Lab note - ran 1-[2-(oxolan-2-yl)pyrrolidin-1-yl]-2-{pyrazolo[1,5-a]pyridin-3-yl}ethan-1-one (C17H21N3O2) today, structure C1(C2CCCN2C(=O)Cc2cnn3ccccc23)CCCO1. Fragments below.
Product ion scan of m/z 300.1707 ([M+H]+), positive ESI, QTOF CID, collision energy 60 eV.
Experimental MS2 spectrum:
m/z 131.061 ab 100 annotation C8H7N2+; m/z 104.050 ab 73 annotation C7H6N+; m/z 78.035 ab 21 annotation C5H4N+; m/z 124.113 ab 4 annotation C8H14N+; m/z 77.039 ab 4 annotation C6H5+; m/z 96.082 ab 3 annotation C6H10N+; m/z 132.045 ab 2
